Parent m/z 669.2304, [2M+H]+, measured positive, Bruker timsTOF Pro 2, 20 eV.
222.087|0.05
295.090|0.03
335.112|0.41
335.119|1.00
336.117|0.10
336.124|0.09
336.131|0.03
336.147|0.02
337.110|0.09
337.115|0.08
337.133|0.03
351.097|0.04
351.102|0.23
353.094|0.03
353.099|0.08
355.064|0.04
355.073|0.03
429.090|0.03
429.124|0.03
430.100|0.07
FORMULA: C15H18N4O3S
GROUPS: amide, thioether, benzene ring
NAME: N-{2-[(4-{[(3-methyl-1,2,4-oxadiazol-5-yl)methyl]sulfanyl}phenyl)formamido]ethyl}acetamide
SMILES: CC(=O)NCCNC(=O)c1ccc(SCc2nc(C)no2)cc1
